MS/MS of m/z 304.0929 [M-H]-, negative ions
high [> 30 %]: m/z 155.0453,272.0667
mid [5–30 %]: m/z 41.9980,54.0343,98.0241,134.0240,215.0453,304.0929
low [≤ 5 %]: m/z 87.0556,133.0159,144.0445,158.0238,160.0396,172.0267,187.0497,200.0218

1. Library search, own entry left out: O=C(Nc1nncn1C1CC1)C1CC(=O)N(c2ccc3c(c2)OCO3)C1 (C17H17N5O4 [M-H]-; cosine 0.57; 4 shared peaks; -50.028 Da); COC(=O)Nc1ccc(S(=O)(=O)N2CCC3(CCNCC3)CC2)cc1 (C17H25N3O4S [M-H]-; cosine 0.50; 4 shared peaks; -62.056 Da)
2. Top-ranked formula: C14H15N3O5
3. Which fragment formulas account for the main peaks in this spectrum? 272.0667 C13H10N3O4-; 215.0453 C11H7N2O3-; 155.0453 C6H7N2O3-
4. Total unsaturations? 9
5. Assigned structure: COC(=O)Nc1cccc(Oc2cc(=O)n(C)c(=O)n2C)c1
6. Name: methyl 3-[(1,3-dimethyl-2,6-dioxo-1,2,3,6-tetrahydro-4-pyrimidinyl)oxy]phenylcarbamate
7. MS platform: Orbitrap ID-X
8. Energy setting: NCE 20/30/60 merged
